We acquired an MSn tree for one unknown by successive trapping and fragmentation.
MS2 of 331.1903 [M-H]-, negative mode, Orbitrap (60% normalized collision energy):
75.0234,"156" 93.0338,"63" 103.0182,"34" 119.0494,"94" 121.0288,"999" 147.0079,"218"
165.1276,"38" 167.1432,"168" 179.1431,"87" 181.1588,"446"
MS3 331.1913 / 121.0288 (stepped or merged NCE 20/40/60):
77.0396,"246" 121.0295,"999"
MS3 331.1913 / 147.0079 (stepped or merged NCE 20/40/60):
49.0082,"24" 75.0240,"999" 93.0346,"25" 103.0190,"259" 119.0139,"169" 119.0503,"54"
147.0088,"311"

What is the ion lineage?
C20H27O4-, minus C13H22O2 gives C7H5O2-
C20H27O4-, minus C12H24O gives C8H3O3-
Q: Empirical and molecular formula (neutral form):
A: C20H28O4
Q: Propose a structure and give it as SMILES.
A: O(C(=O)c1ccccc1C(=O)O)C(C)C1CCC(CCCC)CC1
